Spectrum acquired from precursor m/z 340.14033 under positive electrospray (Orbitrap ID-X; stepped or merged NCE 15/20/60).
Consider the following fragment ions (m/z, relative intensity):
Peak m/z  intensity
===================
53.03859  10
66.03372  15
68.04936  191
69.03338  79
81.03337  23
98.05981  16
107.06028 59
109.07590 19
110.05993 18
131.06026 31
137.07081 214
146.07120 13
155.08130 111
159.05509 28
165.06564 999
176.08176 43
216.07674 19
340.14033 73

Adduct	[M+H]+
Formula	C17H17N5O3
Smiles	O=c1c(C)c(C)ncn1CC(=O)NCc1nccnc1-c1ccco1
